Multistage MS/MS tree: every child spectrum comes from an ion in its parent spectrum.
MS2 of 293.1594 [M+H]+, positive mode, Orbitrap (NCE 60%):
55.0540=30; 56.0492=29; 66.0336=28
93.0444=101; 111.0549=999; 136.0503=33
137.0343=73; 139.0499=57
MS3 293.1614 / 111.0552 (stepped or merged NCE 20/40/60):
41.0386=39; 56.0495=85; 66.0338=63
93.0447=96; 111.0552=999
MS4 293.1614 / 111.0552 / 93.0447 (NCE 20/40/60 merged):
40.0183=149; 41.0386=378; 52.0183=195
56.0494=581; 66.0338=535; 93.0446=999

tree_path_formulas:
C14H21N4O3+, minus C9H14N2O2 gives C5H7N2O+, minus H2O gives C5H5N2+
Q: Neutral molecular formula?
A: C14H20N4O3
Q: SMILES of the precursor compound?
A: CC1(C)CC(NC(=O)Nc2ccc(C(N)=O)nc2)CCO1
Q: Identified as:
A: 5-{[(2,2-dimethyloxan-4-yl)carbamoyl]amino}pyridine-2-carboxamide
